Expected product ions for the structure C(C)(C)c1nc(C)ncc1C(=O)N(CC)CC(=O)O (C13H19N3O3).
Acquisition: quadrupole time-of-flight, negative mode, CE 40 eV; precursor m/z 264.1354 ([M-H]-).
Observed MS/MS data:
strong (>30%): 189.0911
medium (5-30%): 107.0609 110.0611 135.0926 [C8H11N2-] 147.0426 149.1081 218.1312 [C12H16N3O-]
weak (<5%): 160.0629 [C9H8N2O-] 174.0671 [C9H8N3O-] 176.0820 [C9H10N3O-] 203.1060
